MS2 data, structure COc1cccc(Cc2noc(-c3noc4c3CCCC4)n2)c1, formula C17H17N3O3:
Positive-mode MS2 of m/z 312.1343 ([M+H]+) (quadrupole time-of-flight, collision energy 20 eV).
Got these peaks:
	121.0656 10
	150.0561 10
	161.0721 9
	162.0797 9
	163.0875 12
	189.0668 100
	267.1142 12
	312.1352 21
CCS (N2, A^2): 175.4
